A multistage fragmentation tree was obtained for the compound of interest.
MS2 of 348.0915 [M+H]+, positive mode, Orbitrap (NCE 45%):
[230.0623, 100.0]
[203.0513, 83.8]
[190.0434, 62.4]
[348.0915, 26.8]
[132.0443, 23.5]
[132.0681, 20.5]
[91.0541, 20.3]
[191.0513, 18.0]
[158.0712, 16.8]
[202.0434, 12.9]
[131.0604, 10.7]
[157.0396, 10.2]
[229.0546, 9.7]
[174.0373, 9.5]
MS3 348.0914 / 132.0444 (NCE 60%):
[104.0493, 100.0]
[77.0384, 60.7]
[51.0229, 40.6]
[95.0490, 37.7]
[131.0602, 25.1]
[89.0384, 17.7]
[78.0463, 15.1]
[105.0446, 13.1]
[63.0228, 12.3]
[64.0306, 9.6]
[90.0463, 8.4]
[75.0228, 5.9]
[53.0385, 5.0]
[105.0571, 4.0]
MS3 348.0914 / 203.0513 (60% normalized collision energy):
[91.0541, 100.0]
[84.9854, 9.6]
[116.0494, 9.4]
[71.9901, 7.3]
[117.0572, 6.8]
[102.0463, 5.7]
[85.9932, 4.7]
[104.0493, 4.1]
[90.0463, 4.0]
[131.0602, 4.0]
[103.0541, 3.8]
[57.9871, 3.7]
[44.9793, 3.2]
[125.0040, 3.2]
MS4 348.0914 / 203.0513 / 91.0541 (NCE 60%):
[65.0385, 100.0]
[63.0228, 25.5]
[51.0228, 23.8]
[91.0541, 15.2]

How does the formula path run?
C18H14N5OS+, minus C10H8N4S gives C8H6NO+
1. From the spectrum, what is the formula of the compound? C18H13N5OS
2. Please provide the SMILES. c1ccc(Cc2nnc3sc(Cc4noc5ccccc45)nn23)cc1
